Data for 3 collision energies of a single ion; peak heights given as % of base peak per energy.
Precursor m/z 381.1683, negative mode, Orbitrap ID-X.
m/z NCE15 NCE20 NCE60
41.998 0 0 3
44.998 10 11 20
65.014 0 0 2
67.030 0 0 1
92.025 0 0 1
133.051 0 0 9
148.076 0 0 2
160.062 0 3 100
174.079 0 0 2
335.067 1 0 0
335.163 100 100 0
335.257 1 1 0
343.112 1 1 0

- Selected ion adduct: [M+HCOO]-
- Which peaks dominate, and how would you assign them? 335.163 C18H19N6O-
- Deduce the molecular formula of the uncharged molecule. C18H20N6O
- Which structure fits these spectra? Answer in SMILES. CCc1ccc(C(=O)NCCNc2cc(-n3cccn3)ncn2)cc1
